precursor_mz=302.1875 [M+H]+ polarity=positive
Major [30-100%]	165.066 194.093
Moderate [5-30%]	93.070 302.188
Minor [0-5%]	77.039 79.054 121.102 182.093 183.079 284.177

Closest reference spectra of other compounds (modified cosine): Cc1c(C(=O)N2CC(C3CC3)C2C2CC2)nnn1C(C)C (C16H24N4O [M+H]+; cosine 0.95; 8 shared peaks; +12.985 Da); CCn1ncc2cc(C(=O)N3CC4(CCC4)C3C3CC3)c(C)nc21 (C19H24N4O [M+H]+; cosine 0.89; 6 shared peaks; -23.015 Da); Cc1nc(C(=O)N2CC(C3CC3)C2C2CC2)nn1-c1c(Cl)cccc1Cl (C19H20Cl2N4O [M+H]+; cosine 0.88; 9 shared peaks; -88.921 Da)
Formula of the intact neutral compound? C17H23N3O2
Which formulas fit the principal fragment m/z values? 194.093 C9H12N3O2+, 165.066 C8H9N2O2+, 121.102 C9H13+, 93.070 C7H9+, 79.054 C6H7+
Please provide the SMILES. Cc1nn(C)c(=O)c(C(=O)N2CC(C3CC3)C2C2CC2)c1C
Which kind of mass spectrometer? Bruker timsTOF Pro 2
CE: 20 eV
